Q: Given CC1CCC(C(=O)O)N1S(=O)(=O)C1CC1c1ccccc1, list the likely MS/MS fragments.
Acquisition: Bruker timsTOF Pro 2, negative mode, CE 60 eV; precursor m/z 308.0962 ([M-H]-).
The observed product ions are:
<peak_mz>63.964 115.055 117.071 128.071 181.033</peak_mz>
<intensity>999 169 517 147 133</intensity>
